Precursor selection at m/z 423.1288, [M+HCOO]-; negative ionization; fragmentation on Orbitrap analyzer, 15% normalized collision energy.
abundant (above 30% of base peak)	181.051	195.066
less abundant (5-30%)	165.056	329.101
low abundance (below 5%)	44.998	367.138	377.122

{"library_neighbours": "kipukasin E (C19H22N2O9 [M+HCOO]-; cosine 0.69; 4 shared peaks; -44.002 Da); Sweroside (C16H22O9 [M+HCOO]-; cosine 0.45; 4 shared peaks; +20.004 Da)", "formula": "C19H22O8", "class": "Lignans, neolignans and related compounds", "smiles": "COC(=O)c1ccc(OC(CO)C(O)c2ccc(O)c(OC)c2)c(OC)c1"}
